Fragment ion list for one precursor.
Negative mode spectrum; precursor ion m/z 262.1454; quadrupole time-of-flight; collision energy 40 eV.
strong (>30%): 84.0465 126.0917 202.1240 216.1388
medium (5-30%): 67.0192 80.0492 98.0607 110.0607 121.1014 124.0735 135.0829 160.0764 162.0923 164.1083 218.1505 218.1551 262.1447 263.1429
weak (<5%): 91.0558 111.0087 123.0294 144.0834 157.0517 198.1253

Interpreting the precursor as [M-H]- gives M = 262.1454 + 1.0073, i.e. 263.1527 Da.
8 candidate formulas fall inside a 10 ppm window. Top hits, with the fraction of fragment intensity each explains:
C15H21NO3 +2.0 ppm, 93%
C12H22FNO4 -2.3 ppm, 81%
C9H22N5O2P +5.9 ppm, 91%
C8H18FN7O2 +7.9 ppm, 91%
Parsimony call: C15H21NO3 (+2.0 ppm, RDBE 6) beats C9H22N5O2P, which covers the fragments equally but needs more heteroatom kinds.
Key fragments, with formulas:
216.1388 C14H18NO-, loss of formic acid (or H2O + CO) (CH2O2)
202.1240 C13H16NO-, loss of C2H4O2
162.0923 C10H12NO-, loss of C5H8O2
126.0917 C7H12NO-, loss of C8H8O2
84.0465 C4H6NO-, loss of C11H14O2
Give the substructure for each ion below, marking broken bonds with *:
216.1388 *C1CC1C(=O)N1CCCC2(CC=CCC2)C1
202.1240 *CC(*)C(=O)N1CCCC2(CC=CCC2)C1
What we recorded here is 2-{2-azaspiro[5.5]undec-8-ene-2-carbonyl}cyclopropane-1-carboxylic acid, with formula C15H21NO3 and SMILES O=C(O)C1CC1C(=O)N1CCCC2(CC=CCC2)C1.
